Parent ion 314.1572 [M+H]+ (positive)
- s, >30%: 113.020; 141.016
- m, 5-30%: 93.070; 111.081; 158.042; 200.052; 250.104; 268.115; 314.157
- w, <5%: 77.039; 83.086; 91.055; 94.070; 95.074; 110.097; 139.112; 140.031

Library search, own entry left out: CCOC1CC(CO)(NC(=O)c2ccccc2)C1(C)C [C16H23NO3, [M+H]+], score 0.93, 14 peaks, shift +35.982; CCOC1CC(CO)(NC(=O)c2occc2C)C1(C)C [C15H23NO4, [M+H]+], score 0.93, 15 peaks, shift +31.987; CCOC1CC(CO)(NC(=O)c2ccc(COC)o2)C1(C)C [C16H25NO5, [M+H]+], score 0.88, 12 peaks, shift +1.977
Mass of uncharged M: 313.1489
Candidate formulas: C11H25ClFN5S (-1.3 ppm), C16H21F2NO3 (+3.1 ppm), C16H24FNO2S (-4.0 ppm), C13H28ClNO3S (+6.6 ppm), C19H20FNO2 (+6.8 ppm); 28 CHNOPSFCl formulas within 10 ppm
Which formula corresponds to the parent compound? C16H21F2NO3
Peak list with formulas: 250.104 C14H14F2NO+, 158.042 C7H6F2NO+, 141.016 C7H3F2O+, 113.020 C6H3F2+, 111.081 C7H11O+
Best-matching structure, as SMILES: CCOC1CC(CO)(NC(=O)c2cc(F)ccc2F)C1(C)C
Which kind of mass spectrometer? Bruker timsTOF Pro 2
Which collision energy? 20/40/60 eV combined
CCS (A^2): 168.6
